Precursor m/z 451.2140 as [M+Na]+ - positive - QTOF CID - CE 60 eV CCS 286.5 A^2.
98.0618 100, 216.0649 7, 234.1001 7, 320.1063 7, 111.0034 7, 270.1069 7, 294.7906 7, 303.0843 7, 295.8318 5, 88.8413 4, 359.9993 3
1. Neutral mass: 428.2246
2. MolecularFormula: C23H32N4O2S
3. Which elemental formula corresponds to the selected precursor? C23H32N4NaO2S+
4. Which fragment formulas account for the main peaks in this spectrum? 270.1069 C15H16N3S+, 98.0618 C5H8NO+
5. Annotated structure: CCN(C(=O)CN1CCCC(C(=O)NC2CCCCC2)C1)c1nc2ccccc2s1
